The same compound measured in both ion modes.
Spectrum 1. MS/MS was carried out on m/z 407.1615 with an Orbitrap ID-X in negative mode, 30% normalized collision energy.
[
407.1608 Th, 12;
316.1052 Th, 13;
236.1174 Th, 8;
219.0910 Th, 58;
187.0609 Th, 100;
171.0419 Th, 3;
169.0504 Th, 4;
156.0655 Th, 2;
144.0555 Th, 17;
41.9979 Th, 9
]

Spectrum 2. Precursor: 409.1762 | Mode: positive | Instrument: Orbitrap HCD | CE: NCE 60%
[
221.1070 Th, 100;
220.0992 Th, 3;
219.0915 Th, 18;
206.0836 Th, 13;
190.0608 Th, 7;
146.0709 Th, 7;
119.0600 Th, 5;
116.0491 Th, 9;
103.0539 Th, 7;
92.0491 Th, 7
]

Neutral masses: 408.1688 from 407.1615 as [M-H]-, 408.1689 from 409.1762 as [M+H]+.
Question: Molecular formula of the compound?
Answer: C24H20N6O
Question: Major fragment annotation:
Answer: from the [M+H]+ precursor, 221.1070 C15H13N2+; 219.0915 C15H11N2+; 146.0709 C8H8N3+; 116.0491 C8H6N+; 103.0539 C8H7+
Question: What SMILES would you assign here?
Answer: O=C(NC(Cc1ccccc1)c1nc2ccccc2[nH]1)c1cc(-c2ccccn2)n[nH]1
